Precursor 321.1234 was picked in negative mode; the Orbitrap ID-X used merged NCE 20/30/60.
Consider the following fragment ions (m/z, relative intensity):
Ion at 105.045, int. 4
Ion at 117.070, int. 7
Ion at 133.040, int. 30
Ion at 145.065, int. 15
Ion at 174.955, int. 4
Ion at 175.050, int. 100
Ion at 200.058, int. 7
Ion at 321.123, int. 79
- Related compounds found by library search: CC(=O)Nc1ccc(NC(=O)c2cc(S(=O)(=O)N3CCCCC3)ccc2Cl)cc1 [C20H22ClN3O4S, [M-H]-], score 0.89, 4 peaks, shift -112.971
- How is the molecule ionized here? [M-H]-
- neutral_monoisotopic_mass: 322.1317
- Formula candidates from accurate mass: C14H19ClN6O (-0.7 ppm), C16H22ClF3O (-1.4 ppm), C11H19F5N2O3 (-2.8 ppm), C19H18N2O3 (-3.3 ppm); 24 CHNOPSFCl formulas within 5 ppm
- Formula: C19H18N2O3
- Please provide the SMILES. CC(=O)Nc1ccc(NC(=O)c2oc3ccc(C)cc3c2C)cc1
